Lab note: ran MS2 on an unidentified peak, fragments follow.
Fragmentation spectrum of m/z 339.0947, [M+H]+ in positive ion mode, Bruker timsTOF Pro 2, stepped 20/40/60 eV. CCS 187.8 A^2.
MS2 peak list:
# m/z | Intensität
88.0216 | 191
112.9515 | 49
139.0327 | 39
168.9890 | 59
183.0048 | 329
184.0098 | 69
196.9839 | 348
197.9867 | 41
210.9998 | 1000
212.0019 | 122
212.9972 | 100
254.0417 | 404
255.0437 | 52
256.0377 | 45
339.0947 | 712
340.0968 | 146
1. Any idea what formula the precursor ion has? C14H19N4O2S2+
2. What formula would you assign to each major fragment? 254.0417 C10H12N3OS2+, 210.9998 C8H7N2OS2+, 196.9839 C7H5N2OS2+, 183.0048 C7H7N2S2+, 168.9890 C6H5N2S2+
3. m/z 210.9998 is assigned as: C8H7N2OS2+
4. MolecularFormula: C14H18N4O2S2
5. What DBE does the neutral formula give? 8
6. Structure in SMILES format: CCN1CCC(NC(=O)c2cc3sc(N(C)C)nc3s2)C1=O
